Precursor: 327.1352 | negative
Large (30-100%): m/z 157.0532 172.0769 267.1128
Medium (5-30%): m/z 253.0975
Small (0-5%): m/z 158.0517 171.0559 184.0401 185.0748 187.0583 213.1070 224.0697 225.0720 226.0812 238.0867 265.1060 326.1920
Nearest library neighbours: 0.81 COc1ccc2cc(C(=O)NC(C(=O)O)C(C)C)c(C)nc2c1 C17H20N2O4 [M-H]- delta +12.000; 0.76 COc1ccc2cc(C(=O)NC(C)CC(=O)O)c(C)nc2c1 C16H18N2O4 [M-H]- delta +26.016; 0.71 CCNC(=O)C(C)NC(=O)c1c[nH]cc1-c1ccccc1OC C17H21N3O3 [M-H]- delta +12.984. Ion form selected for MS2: [M-H]-. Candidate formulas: C9H22FN6O4P (+0.2 ppm), C18H20N2O4 (+0.5 ppm), C16H22F2N2OS (+1.2 ppm), C11H25N2O7P (+7.7 ppm); 52 CHNOPSFCl formulas within 10 ppm. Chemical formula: C18H20N2O4. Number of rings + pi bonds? 10. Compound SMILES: COc1ccc2nc(C)c(C(=O)N3CCC(C(=O)O)CC3)cc2c1. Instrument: Bruker timsTOF Pro 2. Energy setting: 40 eV. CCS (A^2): 189.4.
